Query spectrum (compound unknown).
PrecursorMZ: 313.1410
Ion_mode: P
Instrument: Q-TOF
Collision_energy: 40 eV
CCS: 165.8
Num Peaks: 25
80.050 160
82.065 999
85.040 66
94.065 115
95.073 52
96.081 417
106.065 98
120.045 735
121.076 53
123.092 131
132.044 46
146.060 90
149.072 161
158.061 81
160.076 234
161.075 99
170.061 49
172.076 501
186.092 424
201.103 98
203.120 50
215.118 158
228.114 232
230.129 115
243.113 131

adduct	[M+H]+
formula	C15H16N6O2
smiles	O=C(Cn1cnnn1)N1CCC(c2nc3ccccc3o2)CC1
